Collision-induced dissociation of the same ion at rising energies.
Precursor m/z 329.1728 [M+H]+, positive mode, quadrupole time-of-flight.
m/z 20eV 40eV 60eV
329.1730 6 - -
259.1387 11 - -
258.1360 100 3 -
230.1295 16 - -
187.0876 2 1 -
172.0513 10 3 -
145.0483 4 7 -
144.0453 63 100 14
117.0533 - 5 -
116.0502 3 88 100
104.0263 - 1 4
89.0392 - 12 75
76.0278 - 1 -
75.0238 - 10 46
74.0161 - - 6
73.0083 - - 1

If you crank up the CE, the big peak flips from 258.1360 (C13H16N5O+) to 116.0502 (C8H6N+).
1. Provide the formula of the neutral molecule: C16H20N6O2
2. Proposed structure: CCNC(=O)N1CCN(C(=O)c2cccc(-n3ccnn3)c2)CC1
